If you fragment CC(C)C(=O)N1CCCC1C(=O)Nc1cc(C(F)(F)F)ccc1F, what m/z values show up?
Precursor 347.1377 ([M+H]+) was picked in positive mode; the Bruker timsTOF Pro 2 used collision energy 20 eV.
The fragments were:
intense (above 30% of base peak):
140.106 [C8H14NO+],168.103 [C9H14NO2+]
moderate (5-30%):
70.066 [C4H8N+]
